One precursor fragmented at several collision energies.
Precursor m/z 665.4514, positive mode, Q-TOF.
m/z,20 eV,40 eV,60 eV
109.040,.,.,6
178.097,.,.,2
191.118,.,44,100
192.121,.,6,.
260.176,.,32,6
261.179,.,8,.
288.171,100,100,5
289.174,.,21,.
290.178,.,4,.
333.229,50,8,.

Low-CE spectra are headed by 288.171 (C16H22N3O2+); high-CE spectra are headed by 191.118 (C11H15N2O+).
PRECURSOR_TYPE:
[2M+H]+
Deduce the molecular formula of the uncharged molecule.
C18H28N4O2
Canonical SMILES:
Cc1c(C(=O)N2CCCC2C(=O)N(C)C)cnn1C1CCCCC1
